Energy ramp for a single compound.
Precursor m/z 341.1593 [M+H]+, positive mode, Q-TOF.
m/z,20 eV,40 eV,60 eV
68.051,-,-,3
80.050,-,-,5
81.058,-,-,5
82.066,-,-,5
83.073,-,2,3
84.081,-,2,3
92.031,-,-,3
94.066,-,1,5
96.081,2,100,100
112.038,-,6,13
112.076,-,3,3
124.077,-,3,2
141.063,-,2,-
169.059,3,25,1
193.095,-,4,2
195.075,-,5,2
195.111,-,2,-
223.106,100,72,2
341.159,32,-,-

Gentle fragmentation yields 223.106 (C9H14F3N2O+) as the main ion, while stronger fragmentation makes 96.081 (C6H10N+) the main ion.
Formula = C16H19F3N4O
Smiles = O=C(CN1CCCC1Cn1cnc2ccccc21)NCC(F)(F)F
